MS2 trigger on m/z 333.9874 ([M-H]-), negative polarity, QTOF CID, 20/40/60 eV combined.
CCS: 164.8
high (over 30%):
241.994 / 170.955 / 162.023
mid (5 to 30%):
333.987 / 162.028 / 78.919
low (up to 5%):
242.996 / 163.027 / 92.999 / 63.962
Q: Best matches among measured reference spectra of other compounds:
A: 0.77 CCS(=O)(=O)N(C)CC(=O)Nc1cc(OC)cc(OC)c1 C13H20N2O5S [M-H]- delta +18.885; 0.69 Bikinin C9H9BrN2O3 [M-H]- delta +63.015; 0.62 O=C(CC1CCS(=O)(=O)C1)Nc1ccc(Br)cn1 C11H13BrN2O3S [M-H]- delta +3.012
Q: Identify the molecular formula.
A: C10H14BrN3O3S
Q: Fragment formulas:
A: 241.994 C8H9BrN3O-; 170.955 C5H4BrN2-; 162.023 C5H8NO3S-
Q: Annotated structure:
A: O=C(CN(C)S(=O)(=O)CC)Nc1ccc(Br)cn1
